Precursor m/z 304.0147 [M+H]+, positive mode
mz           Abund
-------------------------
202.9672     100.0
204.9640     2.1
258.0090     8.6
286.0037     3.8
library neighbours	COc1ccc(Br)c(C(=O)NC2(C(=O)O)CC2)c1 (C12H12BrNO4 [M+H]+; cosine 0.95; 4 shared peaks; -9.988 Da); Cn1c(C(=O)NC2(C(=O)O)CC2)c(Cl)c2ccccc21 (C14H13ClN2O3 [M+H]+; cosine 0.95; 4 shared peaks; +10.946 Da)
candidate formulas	C12H11Cl2NO4 (+3.0 ppm), C9H8ClFN5O2P (-4.6 ppm), C8H3F2N5O6 (+7.5 ppm); 63 CHNOPSFCl formulas within 10 ppm
formula	C12H11Cl2NO4
smiles	COc1c(Cl)cc(C(=O)NC2(C(=O)O)CC2)cc1Cl
instrument	Bruker timsTOF Pro 2
collision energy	20 eV
ccs	166.4
